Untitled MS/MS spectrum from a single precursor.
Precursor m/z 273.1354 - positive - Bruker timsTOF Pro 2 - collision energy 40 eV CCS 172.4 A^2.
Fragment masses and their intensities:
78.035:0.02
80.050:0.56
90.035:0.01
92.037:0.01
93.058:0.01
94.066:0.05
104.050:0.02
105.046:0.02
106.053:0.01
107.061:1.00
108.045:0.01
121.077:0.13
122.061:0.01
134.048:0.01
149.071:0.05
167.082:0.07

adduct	[M+H]+
precursor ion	C14H17N4O2+
fragments	167.082 C8H11N2O2+; 149.071 C8H9N2O+; 121.077 C7H9N2+; 107.061 C6H7N2+; 94.066 C6H8N+; 80.050 C5H6N+
formula	C14H16N4O2
rdbe	9
smiles	c1nn(C)cc1C1CC1C(=O)Nc1ncccc1CO
